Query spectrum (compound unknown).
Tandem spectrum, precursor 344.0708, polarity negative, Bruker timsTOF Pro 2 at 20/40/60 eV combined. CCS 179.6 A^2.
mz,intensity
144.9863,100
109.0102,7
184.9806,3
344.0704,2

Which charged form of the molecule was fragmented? [M-H]-. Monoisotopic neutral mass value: 345.0779. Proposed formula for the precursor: C15H16ClFNO5-. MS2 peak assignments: 144.9863 C6H3ClFO-, 109.0102 C6H2FO-. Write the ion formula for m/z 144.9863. C6H3ClFO-. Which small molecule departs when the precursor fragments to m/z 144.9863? C9H13NO4. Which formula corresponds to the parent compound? C15H17ClFNO5. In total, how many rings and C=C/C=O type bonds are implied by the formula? 7. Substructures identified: carboxylic acid, amide, benzene ring, aryl fluoride, aryl chloride. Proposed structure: OC(=O)CN(C(=O)COc1ccc(F)c(Cl)c1)C1CCOCC1.
